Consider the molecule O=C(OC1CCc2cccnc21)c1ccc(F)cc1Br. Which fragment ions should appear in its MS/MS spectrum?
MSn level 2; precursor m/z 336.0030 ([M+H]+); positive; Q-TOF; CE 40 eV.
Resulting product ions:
[118.066, 100] [C8H8N+]
[117.058, 12]
[91.055, 11]
